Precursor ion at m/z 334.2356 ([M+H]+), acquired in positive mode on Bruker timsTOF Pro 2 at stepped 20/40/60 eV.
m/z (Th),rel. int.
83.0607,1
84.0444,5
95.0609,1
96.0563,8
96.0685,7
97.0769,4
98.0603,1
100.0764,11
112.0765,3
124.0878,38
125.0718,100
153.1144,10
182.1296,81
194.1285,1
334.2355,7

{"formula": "C16H27N7O", "rdbe": "7", "groups": "secondary amine; tertiary amine; morpholine; imidazole", "smiles": "CCn1nc(C)c(CNCC2OCCN(C)C2c2cncn2C)n1"}
